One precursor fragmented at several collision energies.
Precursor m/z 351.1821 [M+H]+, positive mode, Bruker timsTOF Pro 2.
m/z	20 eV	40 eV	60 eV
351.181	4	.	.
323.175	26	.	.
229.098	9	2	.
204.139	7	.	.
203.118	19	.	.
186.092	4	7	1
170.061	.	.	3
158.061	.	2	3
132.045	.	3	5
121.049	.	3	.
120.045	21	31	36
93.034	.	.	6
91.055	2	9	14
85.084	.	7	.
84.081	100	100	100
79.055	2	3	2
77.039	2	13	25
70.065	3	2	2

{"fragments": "323.175 C20H23N2O2+, 203.118 C12H15N2O+, 120.045 C7H6NO+, 91.055 C7H7+, 84.081 C5H10N+, 77.039 C6H5+", "formula": "C20H22N4O2", "smiles": "C#CCCC1(CCC(=O)N2CCCCC2c2nc3ccccc3o2)N=N1"}
